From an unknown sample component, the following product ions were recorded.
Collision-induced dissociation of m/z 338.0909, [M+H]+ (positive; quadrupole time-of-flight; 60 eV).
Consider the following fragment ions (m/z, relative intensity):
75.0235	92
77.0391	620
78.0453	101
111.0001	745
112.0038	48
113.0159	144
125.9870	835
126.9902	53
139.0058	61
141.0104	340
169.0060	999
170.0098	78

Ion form [M+H]+; neutral M computed as 338.0909 - 1.0073 = 337.0836.
The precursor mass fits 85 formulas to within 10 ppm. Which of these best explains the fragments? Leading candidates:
C10H13F2N5O6 +0.7 ppm, 100%
C11H17FN3O6P -0.8 ppm, 100%
C15H16ClN3O4 +2.0 ppm, 100%
C13H15N5O4S -2.5 ppm, 100%
C14H16N3O5P +2.6 ppm, 100%
On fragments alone C15H16ClN3O4 and C10H13F2N5O6 are a draw. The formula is C15H16ClN3O4 (+2.0 ppm, RDBE 9).
Peak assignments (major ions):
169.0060 C8H6ClO2+, loss of C7H11N3O2
141.0104 C7H6ClO+, loss of C8H11N3O3
113.0159 C6H6Cl+, loss of C9H11N3O4
111.0001 C6H4Cl+, loss of C9H13N3O4
77.0391 C6H5+, loss of C9H12ClN3O4; phenyl
Fragment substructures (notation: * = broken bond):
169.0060 *C(=O)c1ccc(OC)c(Cl)c1
141.0104 *c1ccc(OC)c(Cl)c1
113.0159 *c1ccc(*)c(Cl)c1
111.0001 *c1ccc(*)c(Cl)c1
Identified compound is 3-chloro-4-methoxy-N-[(3S,4S)-4-(1H-pyrazol-4-yloxy)oxolan-3-yl]benzamide; C15H16ClN3O4; COc1ccc(C(=O)NC2COCC2Oc2cn[nH]c2)cc1Cl
